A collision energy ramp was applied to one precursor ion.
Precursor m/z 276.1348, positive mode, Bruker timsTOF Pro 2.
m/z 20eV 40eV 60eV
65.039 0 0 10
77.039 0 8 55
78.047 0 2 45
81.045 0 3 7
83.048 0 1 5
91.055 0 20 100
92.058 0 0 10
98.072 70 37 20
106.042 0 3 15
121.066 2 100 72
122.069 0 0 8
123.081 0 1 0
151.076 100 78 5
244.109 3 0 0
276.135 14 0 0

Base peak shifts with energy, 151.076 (C9H11O2+) first, then 91.055 (C7H7+) at the top of the ramp.
Adduct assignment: [M+H]+
Assign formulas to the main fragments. 151.076 C9H11O2+, 121.066 C8H9O+, 98.072 C4H8N3+, 91.055 C7H7+, 78.047 C6H6+, 77.039 C6H5+
Give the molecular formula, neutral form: C14H17N3O3
Translate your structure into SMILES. c1(OC)ccc(CC(=O)Nc2ccn(C)n2)c(OC)c1
